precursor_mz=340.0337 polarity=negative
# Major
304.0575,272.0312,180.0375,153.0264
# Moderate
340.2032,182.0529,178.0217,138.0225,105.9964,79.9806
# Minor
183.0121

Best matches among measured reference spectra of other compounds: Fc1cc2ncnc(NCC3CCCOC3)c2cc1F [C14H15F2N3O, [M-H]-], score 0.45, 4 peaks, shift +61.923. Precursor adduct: [M+Cl]-. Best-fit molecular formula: C11H13F2N3O3S. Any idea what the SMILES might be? O=S(=O)(CCOC)NCc1nc2c(F)c(F)ccc2[nH]1. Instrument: Orbitrap ID-X. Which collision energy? stepped or merged NCE 15/20/60.
